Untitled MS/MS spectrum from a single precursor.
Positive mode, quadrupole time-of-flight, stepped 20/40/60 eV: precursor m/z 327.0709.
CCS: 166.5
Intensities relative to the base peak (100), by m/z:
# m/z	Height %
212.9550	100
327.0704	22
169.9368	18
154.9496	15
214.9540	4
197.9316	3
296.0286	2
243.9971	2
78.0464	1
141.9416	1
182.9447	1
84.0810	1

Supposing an [M+H]+ ion, M works out to 327.0709 - 1.0073 = 326.0636 Da.
The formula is C14H19BrN2O2 (+1.9 ppm, RDBE 6).
Diagnostic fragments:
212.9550 C8H6BrO2+, loss of C6H14N2
197.9316 C7H3BrO2+, loss of C7H17N2
169.9368 C6H3BrO+, loss of C8H17N2O
154.9496 C6H4Br+, loss of C8H16N2O2
Observed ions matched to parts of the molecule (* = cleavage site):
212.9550 *C(=O)c1ccc(Br)cc1OC
197.9316 *Oc1cc(Br)ccc1C(*)=O
169.9368 *Oc1cc(Br)ccc1*
154.9496 *c1ccc(Br)cc1*
Compound: 1-(4-bromo-2-methoxybenzoyl)-N-methylpiperidin-4-amine. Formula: C14H19BrN2O2. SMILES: CNC1CCN(C(=O)c2ccc(Br)cc2OC)CC1.
